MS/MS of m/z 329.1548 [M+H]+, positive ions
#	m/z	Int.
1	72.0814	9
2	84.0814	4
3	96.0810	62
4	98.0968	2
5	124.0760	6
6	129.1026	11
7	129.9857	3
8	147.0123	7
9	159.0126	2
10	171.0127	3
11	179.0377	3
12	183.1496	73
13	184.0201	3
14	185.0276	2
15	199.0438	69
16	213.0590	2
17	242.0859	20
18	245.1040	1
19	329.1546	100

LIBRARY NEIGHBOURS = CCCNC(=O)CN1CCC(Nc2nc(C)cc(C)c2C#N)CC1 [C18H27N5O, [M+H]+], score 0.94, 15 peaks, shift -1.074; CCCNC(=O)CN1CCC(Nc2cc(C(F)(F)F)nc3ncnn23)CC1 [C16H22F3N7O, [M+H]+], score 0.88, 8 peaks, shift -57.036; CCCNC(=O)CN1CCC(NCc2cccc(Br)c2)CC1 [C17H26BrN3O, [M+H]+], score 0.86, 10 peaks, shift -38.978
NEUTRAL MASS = 328.1466
FORMULA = C15H22ClFN4O
PRECURSOR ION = C15H23ClFN4O+
FRAGMENTS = 199.0438 C9H9ClFN2+; 183.1496 C10H19N2O+; 96.0810 C6H10N+
DIAGNOSTIC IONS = 84.0814 = tetrahydropyridinium (piperidine type)
SMILES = CCCNC(=O)CN1CCC(Nc2ncc(Cl)cc2F)CC1
INSTRUMENT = Bruker timsTOF Pro 2
COLLISION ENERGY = stepped 20/40/60 eV
